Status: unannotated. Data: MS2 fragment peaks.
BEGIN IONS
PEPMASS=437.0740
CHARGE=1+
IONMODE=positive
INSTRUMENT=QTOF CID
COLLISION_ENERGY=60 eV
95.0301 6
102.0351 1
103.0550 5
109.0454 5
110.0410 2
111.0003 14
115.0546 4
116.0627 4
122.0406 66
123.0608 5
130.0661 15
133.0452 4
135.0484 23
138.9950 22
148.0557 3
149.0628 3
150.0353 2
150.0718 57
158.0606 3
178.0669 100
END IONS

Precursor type [M+H]+; M(neutral) = 437.0740 - 1.0073 = 436.0667 Da.
348 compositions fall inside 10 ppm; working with C20H18ClFN2O4S (+1.7 ppm; RDBE 12).
Annotated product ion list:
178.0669 C10H9FNO+, loss of C10H10ClNO3S
150.0718 C9H9FN+, loss of C11H10ClNO4S
148.0557 C9H7FN+, loss of C11H12ClNO4S
133.0452 C9H6F+, loss of C11H13ClN2O4S
122.0406 C7H5FN+, loss of C13H14ClNO4S
109.0454 C7H6F+, loss of C13H13ClN2O4S; fluorobenzyl
95.0301 C6H4F+, loss of C14H15ClN2O4S
Cleaved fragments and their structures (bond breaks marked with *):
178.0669 *C1CC(=O)N(c2ccccc2F)C1
122.0406 *CN(*)c1ccccc1F
95.0301 *c1ccccc1F
The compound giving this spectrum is 1-(4-chlorobenzenesulfonyl)-N-[1-(2-fluorophenyl)-5-oxopyrrolidin-3-yl]cyclopropane-1-carboxamide, C20H18ClFN2O4S, SMILES c1ccc(F)c(N2CC(NC(=O)C3(S(=O)(=O)c4ccc(Cl)cc4)CC3)CC2=O)c1.
